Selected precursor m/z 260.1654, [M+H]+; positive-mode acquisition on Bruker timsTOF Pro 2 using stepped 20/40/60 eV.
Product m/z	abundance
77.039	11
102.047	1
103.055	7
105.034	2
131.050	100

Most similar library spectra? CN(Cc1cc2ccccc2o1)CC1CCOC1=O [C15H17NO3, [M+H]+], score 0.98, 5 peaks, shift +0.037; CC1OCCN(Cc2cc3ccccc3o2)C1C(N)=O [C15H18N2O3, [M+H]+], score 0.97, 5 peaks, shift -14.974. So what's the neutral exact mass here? 259.1572. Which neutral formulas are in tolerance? C16H21NO2 (+3.5 ppm), C6H19F2N7O2 (+5.0 ppm), C11H22ClN5 (+6.8 ppm); 8 CHNOPSFCl formulas within 10 ppm. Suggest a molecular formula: C16H21NO2. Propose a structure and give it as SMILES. CC(C)OC1CC(NCc2cc3ccccc3o2)C1.
